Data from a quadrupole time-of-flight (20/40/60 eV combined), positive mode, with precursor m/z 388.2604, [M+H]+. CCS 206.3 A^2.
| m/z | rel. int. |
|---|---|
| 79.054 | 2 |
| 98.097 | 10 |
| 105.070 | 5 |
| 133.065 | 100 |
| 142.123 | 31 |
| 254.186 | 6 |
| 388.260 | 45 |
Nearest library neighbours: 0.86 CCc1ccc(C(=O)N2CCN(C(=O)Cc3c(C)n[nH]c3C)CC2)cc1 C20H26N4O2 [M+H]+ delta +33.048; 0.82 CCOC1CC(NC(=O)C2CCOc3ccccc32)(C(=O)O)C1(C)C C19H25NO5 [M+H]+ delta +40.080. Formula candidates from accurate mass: C17H36F3N3OS (0.0 ppm), C13H35FN7O3P (+2.1 ppm), C22H33N3O3 (+2.4 ppm); 31 CHNOPSFCl formulas within 10 ppm. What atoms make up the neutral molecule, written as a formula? C22H33N3O3. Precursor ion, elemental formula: C22H34N3O3+. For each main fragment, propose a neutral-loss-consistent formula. 254.186 C13H24N3O2+; 142.123 C8H16NO+; 133.065 C9H9O+; 105.070 C8H9+; 98.097 C6H12N+. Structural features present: amide; tertiary amine; benzene ring; piperazine. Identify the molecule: 1-{4-[(2,3-dihydro-1-benzofuran-5-yl)methyl]piperazin-1-yl}-2-{ethyl[(oxolan-2-yl)methyl]amino}ethan-1-one. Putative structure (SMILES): C(=O)(CN(CC)CC1CCCO1)N1CCN(Cc2ccc3c(c2)CCO3)CC1.
